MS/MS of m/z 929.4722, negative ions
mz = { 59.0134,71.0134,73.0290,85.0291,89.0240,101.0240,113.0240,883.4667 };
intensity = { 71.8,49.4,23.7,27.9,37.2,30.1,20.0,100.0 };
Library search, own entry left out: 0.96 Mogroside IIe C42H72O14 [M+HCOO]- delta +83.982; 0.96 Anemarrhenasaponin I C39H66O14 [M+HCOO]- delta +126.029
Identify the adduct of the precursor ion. [M+HCOO]-
Anyone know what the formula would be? C45H72O17
Determine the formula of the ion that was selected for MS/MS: C46H73O19-
Q: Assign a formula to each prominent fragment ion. 883.4667 C45H71O17-, 113.0240 C5H5O3-, 101.0240 C4H5O3-, 89.0240 C3H5O3-, 85.0291 C4H5O2-, 73.0290 C3H5O2-, 71.0134 C3H3O2-, 59.0134 C2H3O2-
Characteristic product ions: 113.0240 = hexuronic-acid or hexose ring fragment, 59.0134 = acetate or sugar cross-ring ion
Note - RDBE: 10
Resolved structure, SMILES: CC1CCC2(OC1)OC1CC3C4CC=C5CC(OC6OC(CO)C(OC7OC(C)C(O)C(O)C7O)C(O)C6OC6OC(C)C(O)C(O)C6O)CCC5(C)C4CCC3(C)C1(O)C2C
State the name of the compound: Pennogenin 3-O-beta-chacotrioside
Taxa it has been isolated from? Trillium erectum, Trillium camschatcense
Instrument: Orbitrap ID-X
Collision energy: stepped or merged NCE 15/20/60
